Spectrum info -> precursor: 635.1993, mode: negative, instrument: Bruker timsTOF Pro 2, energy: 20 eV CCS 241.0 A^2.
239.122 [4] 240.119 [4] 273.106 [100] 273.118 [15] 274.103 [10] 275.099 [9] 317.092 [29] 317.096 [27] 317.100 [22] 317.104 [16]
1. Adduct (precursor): [2M-H]-
2. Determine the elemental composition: C16H18N2O3S
3. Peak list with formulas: 317.096 C16H17N2O3S-
